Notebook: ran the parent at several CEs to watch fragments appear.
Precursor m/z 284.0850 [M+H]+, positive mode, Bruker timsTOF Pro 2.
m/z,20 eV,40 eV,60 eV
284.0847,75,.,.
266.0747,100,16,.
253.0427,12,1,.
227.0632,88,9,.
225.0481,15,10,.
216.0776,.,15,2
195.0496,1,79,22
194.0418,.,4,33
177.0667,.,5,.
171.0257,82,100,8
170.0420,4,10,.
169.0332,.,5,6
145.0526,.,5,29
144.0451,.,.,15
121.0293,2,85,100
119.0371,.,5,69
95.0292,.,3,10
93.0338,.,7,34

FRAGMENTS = 266.0747 C12H10F2N3O2+; 253.0427 C11H7F2N2O3+; 227.0632 C10H9F2N2O2+; 225.0481 C10H7F2N2O2+; 93.0338 C6H5O+
FORMULA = C12H11F2N3O3
SMILES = CNC(=O)Cc1noc(-c2ccc(OC(F)F)cc2)n1
